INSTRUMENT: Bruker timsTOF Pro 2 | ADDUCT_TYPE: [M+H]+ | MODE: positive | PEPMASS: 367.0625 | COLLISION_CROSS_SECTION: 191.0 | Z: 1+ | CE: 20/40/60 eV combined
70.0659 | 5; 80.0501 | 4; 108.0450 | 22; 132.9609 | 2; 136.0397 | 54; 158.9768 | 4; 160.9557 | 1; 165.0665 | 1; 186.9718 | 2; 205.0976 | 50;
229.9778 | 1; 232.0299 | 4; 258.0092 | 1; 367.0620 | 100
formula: C17H16Cl2N2O3
name: 3-cyclopropyl-5-[3-(3,4-dichlorophenoxy)pyrrolidine-1-carbonyl]-1,2-oxazole
smiles: c1(Cl)ccc(OC2CCN(C(=O)c3cc(C4CC4)no3)C2)cc1Cl
